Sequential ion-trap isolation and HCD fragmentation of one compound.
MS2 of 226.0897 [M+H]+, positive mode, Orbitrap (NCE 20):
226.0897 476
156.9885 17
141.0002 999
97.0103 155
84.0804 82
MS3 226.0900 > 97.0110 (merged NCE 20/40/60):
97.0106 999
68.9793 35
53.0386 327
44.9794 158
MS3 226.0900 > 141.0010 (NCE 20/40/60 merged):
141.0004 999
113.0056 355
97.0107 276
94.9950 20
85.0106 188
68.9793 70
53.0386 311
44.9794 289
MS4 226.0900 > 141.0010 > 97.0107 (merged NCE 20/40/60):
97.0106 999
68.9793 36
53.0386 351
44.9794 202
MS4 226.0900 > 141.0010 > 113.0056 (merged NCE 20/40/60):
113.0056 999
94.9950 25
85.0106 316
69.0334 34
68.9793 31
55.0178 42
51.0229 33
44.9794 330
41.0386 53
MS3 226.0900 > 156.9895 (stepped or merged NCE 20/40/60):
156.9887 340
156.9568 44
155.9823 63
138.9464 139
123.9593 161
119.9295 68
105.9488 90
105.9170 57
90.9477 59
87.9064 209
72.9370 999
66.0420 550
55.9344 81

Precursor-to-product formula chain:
C11H16NO2S+ -(C6H11NO2)-> C5H5S+
C11H16NO2S+ -(C5H11N)-> C6H5O2S+ -(CO2)-> C5H5S+
C11H16NO2S+ -(C5H11N)-> C6H5O2S+ -(CO)-> C5H5OS+
1. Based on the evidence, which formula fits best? C11H15NO2S
2. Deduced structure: O=C(O)c1ccc(CN2CCCCC2)s1
